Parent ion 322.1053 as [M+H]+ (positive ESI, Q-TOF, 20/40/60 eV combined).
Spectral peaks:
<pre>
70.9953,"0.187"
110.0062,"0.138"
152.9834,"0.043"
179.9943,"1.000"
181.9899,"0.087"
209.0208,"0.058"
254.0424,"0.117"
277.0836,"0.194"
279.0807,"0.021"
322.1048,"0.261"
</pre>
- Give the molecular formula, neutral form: C15H19N3OS2
- Structure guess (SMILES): NC(=O)CN(Cc1csc(-c2cccs2)n1)C1CCCC1
